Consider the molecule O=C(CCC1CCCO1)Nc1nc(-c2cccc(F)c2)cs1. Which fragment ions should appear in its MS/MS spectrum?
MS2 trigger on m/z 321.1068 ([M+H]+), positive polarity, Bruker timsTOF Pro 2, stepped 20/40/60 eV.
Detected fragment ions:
79.054	8	C6H7+
81.033	4	C5H5O+
81.070	15	C6H9+
85.028	31	C4H5O2+
109.045	19	C7H6F+
109.065	5	C7H9O+
124.056	2
127.076	82	C7H11O2+
153.017	12
168.028	5
195.040	100	C9H8FN2S+
197.036	7
221.018	5	C10H6FN2OS+
321.108	36	C16H18FN2O2S+
